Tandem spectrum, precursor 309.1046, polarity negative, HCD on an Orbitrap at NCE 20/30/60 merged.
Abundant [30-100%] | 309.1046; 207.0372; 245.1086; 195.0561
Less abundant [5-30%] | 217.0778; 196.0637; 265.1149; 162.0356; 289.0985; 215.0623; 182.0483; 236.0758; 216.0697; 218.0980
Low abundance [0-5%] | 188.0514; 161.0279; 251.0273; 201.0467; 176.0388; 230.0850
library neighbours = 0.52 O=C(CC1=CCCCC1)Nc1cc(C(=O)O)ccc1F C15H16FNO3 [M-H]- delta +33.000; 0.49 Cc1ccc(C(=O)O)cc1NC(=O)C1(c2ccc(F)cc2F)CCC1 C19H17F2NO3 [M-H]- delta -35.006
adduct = [M-H]-
neutral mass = 310.1129
formula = C15H16F2N2O3
rdbe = 8
smiles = CCCNc1c(F)cc2c(=O)c(C(=O)O)cn(CC)c2c1F
